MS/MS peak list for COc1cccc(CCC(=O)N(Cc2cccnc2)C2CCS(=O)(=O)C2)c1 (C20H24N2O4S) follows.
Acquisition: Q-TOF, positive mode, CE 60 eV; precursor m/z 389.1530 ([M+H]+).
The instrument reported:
data:
  - mz: 77.0391
    intensity: 16
  - mz: 91.0548
    intensity: 26
  - mz: 92.0499
    intensity: 100
  - mz: 94.0656
    intensity: 15
  - mz: 103.0549
    intensity: 15
  - mz: 105.0703
    intensity: 37
  - mz: 121.0652
    intensity: 98
  - mz: 135.0808
    intensity: 45
